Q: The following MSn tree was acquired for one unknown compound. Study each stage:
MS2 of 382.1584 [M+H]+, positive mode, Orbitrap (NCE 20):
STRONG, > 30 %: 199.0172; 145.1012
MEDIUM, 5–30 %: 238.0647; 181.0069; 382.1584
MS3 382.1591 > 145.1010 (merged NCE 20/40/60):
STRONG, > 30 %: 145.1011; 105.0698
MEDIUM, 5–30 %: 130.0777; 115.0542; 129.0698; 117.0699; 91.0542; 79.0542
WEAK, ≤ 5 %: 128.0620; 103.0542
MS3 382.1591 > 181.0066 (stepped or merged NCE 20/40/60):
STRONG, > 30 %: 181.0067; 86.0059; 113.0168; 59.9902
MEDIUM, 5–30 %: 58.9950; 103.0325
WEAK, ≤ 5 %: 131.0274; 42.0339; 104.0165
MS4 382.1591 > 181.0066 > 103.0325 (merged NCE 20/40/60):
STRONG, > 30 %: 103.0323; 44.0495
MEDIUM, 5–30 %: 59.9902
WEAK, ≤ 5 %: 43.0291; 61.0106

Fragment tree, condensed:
C21H24N3O2S+ -(C10H11N3O2S)-> C11H13+
C21H24N3O2S+ -(C14H19N)-> C7H5N2O2S+
{"formula": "C21H23N3O2S", "smiles": "Cc1ccccc1C1CC(N(C(=O)c2cnc3n(c2=O)CCS3)C2CC2)C1"}
